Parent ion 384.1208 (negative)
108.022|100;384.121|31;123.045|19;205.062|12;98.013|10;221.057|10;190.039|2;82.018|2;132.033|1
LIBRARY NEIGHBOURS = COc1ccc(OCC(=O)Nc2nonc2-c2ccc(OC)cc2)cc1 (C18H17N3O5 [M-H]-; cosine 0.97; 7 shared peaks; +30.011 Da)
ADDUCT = [M-H]-
FORMULA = C19H19N3O6
GROUPS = amide, methoxy, benzene ring
SMILES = COc1ccc(OCC(=O)Nc2nonc2-c2ccc(OC)c(OC)c2)cc1
INSTRUMENT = Bruker timsTOF Pro 2
COLLISION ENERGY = stepped 20/40/60 eV
CCS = 185.9
